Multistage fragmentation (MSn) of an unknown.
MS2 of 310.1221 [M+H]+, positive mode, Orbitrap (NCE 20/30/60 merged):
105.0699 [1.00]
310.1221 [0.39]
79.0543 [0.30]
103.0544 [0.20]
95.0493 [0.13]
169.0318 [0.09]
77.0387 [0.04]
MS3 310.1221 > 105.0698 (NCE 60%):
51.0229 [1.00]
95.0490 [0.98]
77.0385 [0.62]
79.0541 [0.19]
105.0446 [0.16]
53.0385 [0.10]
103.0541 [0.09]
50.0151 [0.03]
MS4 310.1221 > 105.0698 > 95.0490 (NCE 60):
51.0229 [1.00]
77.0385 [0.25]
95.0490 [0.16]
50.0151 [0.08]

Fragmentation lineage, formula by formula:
C14H20N3O3S+ -(C6H11N3O3S)-> C8H9+
{"formula": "C14H19N3O3S", "smiles": "c1ccc(S(=O)(=O)Nc2nnc(C(C)(C)C)o2)c(CC)c1"}
